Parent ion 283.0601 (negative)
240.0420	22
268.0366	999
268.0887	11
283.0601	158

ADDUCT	[M-H]-
FORMULA	C16H12O5
FRAGMENTS	268.0366 C15H8O5-
CLASS	Benzenoids > Anthracenes
NAME	Obtusifolin
SMILES	COc1c(O)c(C)cc2c1C(=O)c1c(O)cccc1C2=O
REPORTED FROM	Senna obtusifolia, Senna tora
INSTRUMENT	Orbitrap ID-X
COLLISION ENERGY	NCE 30%
